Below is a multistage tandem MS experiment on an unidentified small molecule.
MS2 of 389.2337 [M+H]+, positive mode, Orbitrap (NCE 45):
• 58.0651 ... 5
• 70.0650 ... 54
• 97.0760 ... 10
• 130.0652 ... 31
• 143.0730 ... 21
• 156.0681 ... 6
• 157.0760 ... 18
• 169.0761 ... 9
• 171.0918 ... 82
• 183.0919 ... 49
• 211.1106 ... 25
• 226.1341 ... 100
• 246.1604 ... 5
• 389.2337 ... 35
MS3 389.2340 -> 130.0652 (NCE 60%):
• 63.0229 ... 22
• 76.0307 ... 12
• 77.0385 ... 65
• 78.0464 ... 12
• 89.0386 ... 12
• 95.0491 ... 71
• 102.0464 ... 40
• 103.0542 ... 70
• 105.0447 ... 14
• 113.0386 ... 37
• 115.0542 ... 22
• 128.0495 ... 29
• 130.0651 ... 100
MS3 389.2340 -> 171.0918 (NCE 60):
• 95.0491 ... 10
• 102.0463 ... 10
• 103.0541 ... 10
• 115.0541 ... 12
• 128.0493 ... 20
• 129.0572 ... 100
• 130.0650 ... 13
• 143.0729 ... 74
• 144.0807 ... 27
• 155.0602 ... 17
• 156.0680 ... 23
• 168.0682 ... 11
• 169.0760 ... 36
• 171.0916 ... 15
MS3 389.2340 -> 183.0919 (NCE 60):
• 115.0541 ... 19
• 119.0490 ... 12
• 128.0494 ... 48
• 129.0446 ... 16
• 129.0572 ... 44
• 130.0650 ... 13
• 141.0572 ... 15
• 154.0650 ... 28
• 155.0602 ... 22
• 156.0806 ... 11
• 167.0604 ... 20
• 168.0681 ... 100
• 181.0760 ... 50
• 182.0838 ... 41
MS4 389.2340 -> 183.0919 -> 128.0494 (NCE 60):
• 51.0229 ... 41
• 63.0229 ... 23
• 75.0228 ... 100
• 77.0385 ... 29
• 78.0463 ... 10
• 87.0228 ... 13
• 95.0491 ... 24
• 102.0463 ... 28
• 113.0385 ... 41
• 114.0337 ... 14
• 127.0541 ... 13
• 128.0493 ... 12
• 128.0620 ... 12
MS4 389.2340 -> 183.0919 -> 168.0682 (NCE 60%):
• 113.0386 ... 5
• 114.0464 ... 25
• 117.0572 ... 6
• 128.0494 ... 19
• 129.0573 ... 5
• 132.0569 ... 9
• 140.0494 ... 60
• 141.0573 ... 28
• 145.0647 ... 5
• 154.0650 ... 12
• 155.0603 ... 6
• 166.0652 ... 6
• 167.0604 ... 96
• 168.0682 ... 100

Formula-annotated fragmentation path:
C24H29N4O+ -(C15H21N3O)-> C9H8N+
C24H29N4O+ -(C13H18N2O)-> C11H11N2+
C24H29N4O+ -(C12H18N2O)-> C12H11N2+ -(C3H5N)-> C9H6N+
C24H29N4O+ -(C12H18N2O)-> C12H11N2+ -(CH3)-> C11H8N2+
Question: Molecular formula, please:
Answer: C24H28N4O
Question: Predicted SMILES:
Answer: Cc1cc(C)c(NC(=O)CN2CCN(c3ccnc4ccccc34)CC2)c(C)c1
